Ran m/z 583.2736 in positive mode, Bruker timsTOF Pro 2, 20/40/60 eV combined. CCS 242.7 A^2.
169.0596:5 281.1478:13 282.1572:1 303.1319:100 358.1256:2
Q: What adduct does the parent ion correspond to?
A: [2M+Na]+
Q: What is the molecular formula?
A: C14H20N2O4
Q: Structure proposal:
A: Cn1c(COC(=O)C2(C)CCCC2)cc(=O)n(C)c1=O
